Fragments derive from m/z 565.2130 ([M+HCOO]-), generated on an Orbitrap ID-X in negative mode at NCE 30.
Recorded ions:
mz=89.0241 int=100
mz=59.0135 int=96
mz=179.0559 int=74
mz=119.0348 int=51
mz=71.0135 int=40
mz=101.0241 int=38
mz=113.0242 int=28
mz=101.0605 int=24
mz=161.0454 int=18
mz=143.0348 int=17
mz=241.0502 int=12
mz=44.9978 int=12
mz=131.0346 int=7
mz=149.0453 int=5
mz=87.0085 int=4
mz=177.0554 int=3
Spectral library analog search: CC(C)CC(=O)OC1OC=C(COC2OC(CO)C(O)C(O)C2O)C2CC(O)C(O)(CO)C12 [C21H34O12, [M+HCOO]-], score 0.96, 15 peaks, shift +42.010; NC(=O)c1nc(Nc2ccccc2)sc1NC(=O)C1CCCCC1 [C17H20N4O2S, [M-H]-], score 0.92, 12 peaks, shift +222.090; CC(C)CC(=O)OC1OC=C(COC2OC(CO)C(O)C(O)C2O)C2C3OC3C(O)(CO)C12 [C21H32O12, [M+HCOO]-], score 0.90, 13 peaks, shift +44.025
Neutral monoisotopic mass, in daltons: 520.2156
Candidate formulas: C29H38Cl2O4 (+0.2 ppm), C23H36O13 (-1.5 ppm), C21H29F5N8S (-1.6 ppm), C22H34ClF5N2O4 (+4.0 ppm); 180 CHNOPSFCl formulas within 5 ppm
Give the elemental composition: C23H36O13
Can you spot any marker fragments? 113.0242 = hexuronic-acid or hexose ring fragment, 59.0135 = acetate or sugar cross-ring ion
Class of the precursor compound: Terpene glycosides
How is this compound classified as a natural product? Terpenoids; Monoterpenoids
Substructure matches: ester, alcohol, glycoside
Compound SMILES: CC(=O)OCC1(O)C(O)CC2C(COC3OC(CO)C(O)C(O)C3O)=COC(OC(=O)CC(C)C)C21
